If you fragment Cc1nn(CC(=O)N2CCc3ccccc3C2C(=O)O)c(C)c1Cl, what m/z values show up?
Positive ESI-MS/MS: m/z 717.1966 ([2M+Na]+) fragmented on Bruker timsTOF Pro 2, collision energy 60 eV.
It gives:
132.081:10[C9H10N+] 143.038:7[C6H8ClN2+] 211.025:100
CCS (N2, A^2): 257.3
